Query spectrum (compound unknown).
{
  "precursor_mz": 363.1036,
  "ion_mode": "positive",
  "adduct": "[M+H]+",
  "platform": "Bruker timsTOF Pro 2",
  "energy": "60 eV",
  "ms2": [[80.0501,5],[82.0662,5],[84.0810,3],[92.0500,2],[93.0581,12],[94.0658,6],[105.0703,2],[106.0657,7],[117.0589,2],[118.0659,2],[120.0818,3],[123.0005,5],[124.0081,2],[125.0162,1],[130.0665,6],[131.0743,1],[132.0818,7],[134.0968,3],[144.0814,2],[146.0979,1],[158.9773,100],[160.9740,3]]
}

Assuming [M+H]+, what neutral mass results? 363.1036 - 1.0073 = 362.0963 Da.
Candidate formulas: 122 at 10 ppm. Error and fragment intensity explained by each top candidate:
C16H21Cl2FN2O2 -0.2 ppm, 98%
C15H15FN6O2S +0.6 ppm, 98%
C14H17ClF2N4O3 +1.7 ppm, 98%
C13H17F2N4O4P +2.1 ppm, 98%
C19H20Cl2N2O +2.9 ppm, 97%
Rather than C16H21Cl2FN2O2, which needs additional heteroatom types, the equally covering C19H20Cl2N2O is selected (+2.9 ppm, RDBE 10).
Interpretation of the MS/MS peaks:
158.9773 C7H5Cl2+, loss of C12H16N2O
132.0818 C9H10N+, loss of C10H11Cl2NO
130.0665 C9H8N+, loss of C10H13Cl2NO
123.0005 C7H4Cl+, loss of C12H17ClN2O
106.0657 C7H8N+, loss of C12H13Cl2NO
94.0658 C6H8N+, loss of C13H13Cl2NO
93.0581 C6H7N+, loss of C13H14Cl2NO
82.0662 C5H8N+, loss of C14H13Cl2NO
80.0501 C5H6N+, loss of C14H15Cl2NO
Final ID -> O=C(Cc1c(Cl)cccc1Cl)N1CCC(Cc2ccncc2)CC1 | C19H20Cl2N2O
